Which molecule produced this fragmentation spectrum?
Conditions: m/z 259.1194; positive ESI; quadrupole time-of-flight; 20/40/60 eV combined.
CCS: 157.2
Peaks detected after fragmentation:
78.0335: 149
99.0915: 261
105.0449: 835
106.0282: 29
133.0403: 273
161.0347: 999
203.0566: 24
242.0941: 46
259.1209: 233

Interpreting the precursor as [M+H]+ gives M = 259.1194 - 1.0073, i.e. 258.1121 Da.
Of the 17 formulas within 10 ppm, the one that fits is C13H14N4O2 (+1.7 ppm, RDBE 9).
Major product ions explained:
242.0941 C13H12N3O2+, loss of ammonia (H3N)
133.0403 C7H5N2O+, loss of C6H10N2O
105.0449 C6H5N2+, loss of C7H10N2O2
99.0915 C5H11N2+, loss of C8H4N2O2
Which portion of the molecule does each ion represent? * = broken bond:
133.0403 *c1cccc2[nH]c(=O)[nH]c12
The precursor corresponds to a C13H14N4O2 species with structure CC(C)Cc1noc(-c2cccc3[nH]c(=O)[nH]c23)n1.
